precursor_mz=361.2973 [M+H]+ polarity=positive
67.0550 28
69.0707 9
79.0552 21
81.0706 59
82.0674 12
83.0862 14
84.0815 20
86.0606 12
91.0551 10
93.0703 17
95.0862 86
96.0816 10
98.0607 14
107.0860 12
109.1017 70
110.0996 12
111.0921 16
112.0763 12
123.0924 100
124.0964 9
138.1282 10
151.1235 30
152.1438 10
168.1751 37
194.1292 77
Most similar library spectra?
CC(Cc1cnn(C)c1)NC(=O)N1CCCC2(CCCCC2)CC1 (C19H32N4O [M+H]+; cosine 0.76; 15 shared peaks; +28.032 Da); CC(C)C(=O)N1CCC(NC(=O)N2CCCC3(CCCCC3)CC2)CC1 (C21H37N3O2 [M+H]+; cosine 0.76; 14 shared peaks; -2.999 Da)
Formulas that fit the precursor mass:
C18H37FN4O2 (-0.1 ppm), C21H36N4O (+3.1 ppm), C21H44S2 (+4.4 ppm); 8 CHNOPSFCl formulas within 10 ppm
What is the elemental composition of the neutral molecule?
C21H36N4O
Compound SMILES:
Cc1nn(C)c(C)c1CCCNC(=O)N1CCCC2(CCCCC2)CC1
Instrument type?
Bruker timsTOF Pro 2
Energy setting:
60 eV
CCS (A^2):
192.7
